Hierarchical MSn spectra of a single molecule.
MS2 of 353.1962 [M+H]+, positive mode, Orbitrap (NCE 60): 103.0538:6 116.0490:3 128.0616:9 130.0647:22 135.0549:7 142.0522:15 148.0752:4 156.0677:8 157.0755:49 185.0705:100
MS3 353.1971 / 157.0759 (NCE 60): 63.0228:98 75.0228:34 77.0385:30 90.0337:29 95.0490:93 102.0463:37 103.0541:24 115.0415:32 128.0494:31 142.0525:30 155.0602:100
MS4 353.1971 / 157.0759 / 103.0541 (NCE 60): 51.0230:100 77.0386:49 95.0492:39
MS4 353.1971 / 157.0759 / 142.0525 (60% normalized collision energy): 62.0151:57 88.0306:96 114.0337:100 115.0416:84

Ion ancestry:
C20H25N4O2+, minus C10H16N2O2 gives C10H9N2+, minus C2H2N2 gives C8H7+
C20H25N4O2+, minus C10H16N2O2 gives C10H9N2+, minus CH3 gives C9H6N2+
What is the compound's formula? C20H24N4O2
What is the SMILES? Cc1cnn(-c2ccc(C(=O)N3CCC(NC(=O)C4CC4)CC3)cc2)c1
Compound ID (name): N-{1-[4-(4-methyl-1H-pyrazol-1-yl)benzoyl]piperidin-4-yl}cyclopropanecarboxamide
